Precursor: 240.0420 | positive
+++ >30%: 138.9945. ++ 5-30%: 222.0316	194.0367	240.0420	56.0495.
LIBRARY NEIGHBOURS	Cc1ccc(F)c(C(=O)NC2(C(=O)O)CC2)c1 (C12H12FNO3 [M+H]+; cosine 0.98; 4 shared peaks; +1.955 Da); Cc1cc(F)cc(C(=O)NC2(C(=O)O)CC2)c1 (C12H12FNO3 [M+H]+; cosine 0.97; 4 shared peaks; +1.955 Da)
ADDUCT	[M+H]+
NEUTRAL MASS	239.0349
FORMULA	C11H10ClNO3
SMILES	O=C(NC1(C(=O)O)CC1)c1ccccc1Cl
INSTRUMENT	Orbitrap ID-X
COLLISION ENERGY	NCE 15%
